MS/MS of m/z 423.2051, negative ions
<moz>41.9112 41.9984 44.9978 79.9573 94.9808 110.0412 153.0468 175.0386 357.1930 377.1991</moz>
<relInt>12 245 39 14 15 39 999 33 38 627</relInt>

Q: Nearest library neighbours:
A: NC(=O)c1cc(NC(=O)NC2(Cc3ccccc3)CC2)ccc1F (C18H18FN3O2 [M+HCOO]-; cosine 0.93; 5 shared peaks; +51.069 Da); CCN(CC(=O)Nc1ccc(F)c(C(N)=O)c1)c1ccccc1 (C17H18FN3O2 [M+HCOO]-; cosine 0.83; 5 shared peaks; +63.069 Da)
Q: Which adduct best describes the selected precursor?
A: [M+HCOO]-
Q: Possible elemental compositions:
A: C19H27FN4O3 (+0.5 ppm), C19H35FO2S2 (+1.7 ppm), C14H31ClN8S (-3.2 ppm), C13H28FN8O2P (+3.2 ppm), C18H32ClFN2O3 (-4.4 ppm); 26 CHNOPSFCl formulas within 5 ppm
Q: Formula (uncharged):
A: C19H27FN4O3
Q: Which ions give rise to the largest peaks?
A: 377.1991 C19H26FN4O3-, 357.1930 C19H25N4O3-, 153.0468 C7H6FN2O-, 110.0412 C6H5FN-, 41.9984 CNO-
Q: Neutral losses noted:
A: CH2O2 (formic acid from the adduct) to 377.1991
Q: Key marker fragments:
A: 41.9984 = cyanate
Q: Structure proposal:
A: C1(CNC(=O)Nc2cc(C(N)=O)ccc2F)(N2CCOCC2)CCCCC1
Q: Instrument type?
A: Orbitrap ID-X, MSn scans merged into one pseudo-MS2
Q: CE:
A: NCE 15/20/40/60 merged
